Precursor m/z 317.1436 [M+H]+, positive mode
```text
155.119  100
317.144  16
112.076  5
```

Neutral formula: C16H20N4OS. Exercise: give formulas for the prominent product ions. 155.119 C8H15N2O+; 112.076 C6H10NO+. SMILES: CC(=O)NC1CCN(Cc2nnc(-c3ccccc3)s2)CC1. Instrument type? Bruker timsTOF Pro 2. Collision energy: 20 eV. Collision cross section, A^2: 178.7.
